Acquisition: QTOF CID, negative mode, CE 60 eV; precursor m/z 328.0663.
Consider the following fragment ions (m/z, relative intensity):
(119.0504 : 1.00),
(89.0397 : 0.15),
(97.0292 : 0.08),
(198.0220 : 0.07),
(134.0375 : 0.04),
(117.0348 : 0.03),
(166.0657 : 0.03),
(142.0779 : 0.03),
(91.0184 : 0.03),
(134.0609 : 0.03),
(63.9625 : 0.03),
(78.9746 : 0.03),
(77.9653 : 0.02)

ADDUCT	[M-H]-
FORMULA	C14H16FNO5S
SMILES	C1(C(F)C(=O)O)CCN(S(=O)(=O)c2cccc3c2OCC3)C1
